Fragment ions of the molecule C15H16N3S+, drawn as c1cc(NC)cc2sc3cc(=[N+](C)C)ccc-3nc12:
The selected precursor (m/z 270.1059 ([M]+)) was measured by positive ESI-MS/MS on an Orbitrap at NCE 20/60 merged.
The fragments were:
Abundant (>30%):
270.1063 [C15H16N3S+], 254.0749 [C14H12N3S+]
Less abundant (5-30%):
228.0719 [C13H12N2S+], 255.0828 [C14H13N3S+], 226.0562 [C13H10N2S+], 227.0641 [C13H11N2S+]
Low abundance (<5%):
213.0484
